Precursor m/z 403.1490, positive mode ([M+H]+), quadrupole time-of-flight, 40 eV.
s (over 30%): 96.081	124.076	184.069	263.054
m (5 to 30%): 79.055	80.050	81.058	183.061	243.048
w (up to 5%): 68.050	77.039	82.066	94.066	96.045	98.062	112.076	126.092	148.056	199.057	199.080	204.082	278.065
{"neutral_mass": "402.1413", "fragments": "263.054 C14H12FO2S+; 243.048 C14H11O2S+; 184.069 C13H9F+; 183.061 C13H8F+; 124.076 C7H10NO+; 96.081 C6H10N+; 81.058 C5H7N+; 68.050 C4H6N+", "formula": "C21H23FN2O3S", "rdbe": "11", "smiles": "CCc1onc(C)c1CNC(c1ccc(F)cc1)c1cccc(S(C)(=O)=O)c1"}
